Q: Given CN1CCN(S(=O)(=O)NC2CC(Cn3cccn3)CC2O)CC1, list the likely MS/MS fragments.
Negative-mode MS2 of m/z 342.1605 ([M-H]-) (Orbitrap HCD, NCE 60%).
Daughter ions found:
(61.9701,9) (NOS-)
(63.9619,88) (O2S-)
(64.9697,44) (HO2S-)
(67.0296,78) (C3H3N2-)
(77.9650,29) (NO2S-)
(78.9728,67) (HNO2S-)
(79.9806,31) (H2NO2S-)
(135.0557,14) (C7H7N2O-)
(163.0544,8) (C5H11N2O2S-)
(178.0649,100) (C5H12N3O2S-)
